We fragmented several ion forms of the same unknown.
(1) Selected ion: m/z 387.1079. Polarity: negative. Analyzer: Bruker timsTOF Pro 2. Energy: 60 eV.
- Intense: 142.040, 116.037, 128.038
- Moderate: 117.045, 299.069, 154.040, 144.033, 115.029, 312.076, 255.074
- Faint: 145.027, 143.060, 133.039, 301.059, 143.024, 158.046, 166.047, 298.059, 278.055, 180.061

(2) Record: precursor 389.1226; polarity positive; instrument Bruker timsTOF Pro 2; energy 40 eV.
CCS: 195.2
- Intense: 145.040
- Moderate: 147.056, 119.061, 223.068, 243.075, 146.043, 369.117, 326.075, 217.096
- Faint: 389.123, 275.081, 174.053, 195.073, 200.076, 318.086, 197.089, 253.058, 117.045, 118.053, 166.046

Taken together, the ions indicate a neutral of 388.1152 from 387.1079 as [M-H]-, 388.1153 from 389.1226 as [M+H]+.
formula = C19H15F3N4O2
fragments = from the [M+H]+ precursor, 369.117 C19H15F2N4O2+, 243.075 C11H10F3N2O+, 147.056 C8H7N2O+, 145.040 C8H5N2O+, 119.061 C7H7N2+
smiles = O=C1NCCN(C(=O)c2c[nH]c3ncccc23)C1c1ccc(C(F)(F)F)cc1
